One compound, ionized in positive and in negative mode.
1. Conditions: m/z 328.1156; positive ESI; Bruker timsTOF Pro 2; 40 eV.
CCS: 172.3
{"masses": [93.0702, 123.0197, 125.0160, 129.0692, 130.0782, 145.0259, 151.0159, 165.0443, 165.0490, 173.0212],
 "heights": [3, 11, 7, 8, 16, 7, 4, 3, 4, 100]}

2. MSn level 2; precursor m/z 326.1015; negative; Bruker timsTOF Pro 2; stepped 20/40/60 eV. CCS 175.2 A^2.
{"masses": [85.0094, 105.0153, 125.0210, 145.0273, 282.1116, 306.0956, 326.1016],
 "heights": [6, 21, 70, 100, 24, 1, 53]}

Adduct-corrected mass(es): 327.1083 from 328.1156 as [M+H]+, 327.1088 from 326.1015 as [M-H]-.
formula	C16H16F3NO3
fragments	from the [M-H]- precursor, 282.1116 C15H15F3NO-, 145.0273 C7H4F3-, 125.0210 C7H3F2-
smiles	O=C(c1ccc(C(F)F)cc1F)N1CCC2(C(=O)O)CCCC12
